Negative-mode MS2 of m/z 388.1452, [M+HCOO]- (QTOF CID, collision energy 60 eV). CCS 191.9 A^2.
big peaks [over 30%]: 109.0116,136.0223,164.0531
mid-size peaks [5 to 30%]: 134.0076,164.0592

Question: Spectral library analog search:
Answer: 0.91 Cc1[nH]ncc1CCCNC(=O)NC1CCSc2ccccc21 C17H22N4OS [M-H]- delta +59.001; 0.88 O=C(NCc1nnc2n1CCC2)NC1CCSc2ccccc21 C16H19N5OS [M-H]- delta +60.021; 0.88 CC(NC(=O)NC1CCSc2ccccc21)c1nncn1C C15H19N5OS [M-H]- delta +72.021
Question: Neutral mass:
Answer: 343.1467
Question: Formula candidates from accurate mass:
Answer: C17H21N5OS (+0.9 ppm), C14H25N5OS2 (-8.9 ppm), C9H22FN7O4S (+9.3 ppm); 50 CHNOPSFCl formulas within 10 ppm
Question: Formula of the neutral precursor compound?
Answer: C17H21N5OS
Question: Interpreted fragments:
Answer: 164.0592 C6H6N5O-, 164.0531 C9H10NS-, 136.0223 C7H6NS-, 134.0076 C7H4NS-, 109.0116 C6H5S-
Question: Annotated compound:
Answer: 1-(3,4-dihydro-2H-1-benzothiopyran-4-yl)-3-({5H,6H,7H,8H-[1,2,4]triazolo[4,3-a]pyridin-3-yl}methyl)urea
Question: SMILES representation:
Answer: O=C(NCc1nnc2n1CCCC2)NC1CCSc2ccccc21
